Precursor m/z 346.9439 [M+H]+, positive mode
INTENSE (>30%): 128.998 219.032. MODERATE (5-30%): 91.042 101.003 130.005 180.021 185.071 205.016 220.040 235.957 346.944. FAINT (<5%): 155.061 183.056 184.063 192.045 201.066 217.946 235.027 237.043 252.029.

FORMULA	C11H8ClIN2O
FRAGMENTS	220.040 C11H9ClN2O+, 219.032 C11H8ClN2O+, 185.071 C11H9N2O+, 130.005 C5H5ClNO+, 128.998 C5H4ClNO+
NAME	3-((2-chloropyridin-4-yl)oxy)-6-iodo-2-methylpyridine
SMILES	Cc1nc(I)ccc1Oc1ccnc(Cl)c1
INSTRUMENT	Orbitrap ID-X
COLLISION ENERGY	NCE 45%
